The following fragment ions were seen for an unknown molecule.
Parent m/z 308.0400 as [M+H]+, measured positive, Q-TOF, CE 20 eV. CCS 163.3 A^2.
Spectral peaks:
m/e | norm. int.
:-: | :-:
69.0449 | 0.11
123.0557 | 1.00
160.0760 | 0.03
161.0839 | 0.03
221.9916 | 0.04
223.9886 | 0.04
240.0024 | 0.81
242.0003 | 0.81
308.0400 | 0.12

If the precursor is [M+H]+, then M = 308.0400 - 1.0073 = 307.0327 Da.
Allowing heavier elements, C13H14BrN3O fits at +2.3 ppm (RDBE 8).
The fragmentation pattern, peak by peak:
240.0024 C10H11BrNO+, loss of C3H4N2
221.9916 C10H9BrN+, loss of C3H6N2O
161.0839 C10H11NO+, loss of C3H4BrN2
123.0557 C6H7N2O+, loss of C7H8BrN
69.0449 C3H5N2+, loss of C10H10BrNO
Explained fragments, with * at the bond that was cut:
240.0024 *CCC(=O)Nc1cc(Br)ccc1C
161.0839 *CCC(=O)Nc1cc(*)ccc1C
123.0557 *C(=O)CCn1cccn1
69.0449 *n1cccn1
Everything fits Cc1ccc(Br)cc1NC(=O)CCn1cccn1, a C13H14BrN3O molecule.
